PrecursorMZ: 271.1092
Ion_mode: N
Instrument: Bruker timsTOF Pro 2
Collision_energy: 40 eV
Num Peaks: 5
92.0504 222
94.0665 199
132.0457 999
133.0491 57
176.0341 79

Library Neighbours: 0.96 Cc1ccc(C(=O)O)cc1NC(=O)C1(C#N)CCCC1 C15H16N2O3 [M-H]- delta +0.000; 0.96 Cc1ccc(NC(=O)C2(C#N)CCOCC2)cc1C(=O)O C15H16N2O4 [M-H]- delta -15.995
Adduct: [M-H]-
Candidate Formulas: C15H16N2O3 (+1.4 ppm), C12H17FN2O4 (-2.8 ppm), C8H21FN4OS2 (+8.8 ppm); 27 CHNOPSFCl formulas within 10 ppm
Formula: C15H16N2O3
Fragments: 132.0457 C8H6NO-; 94.0665 C6H8N-; 92.0504 C6H6N-
Smiles: Cc1ccc(NC(=O)C2(C#N)CCCC2)cc1C(=O)O
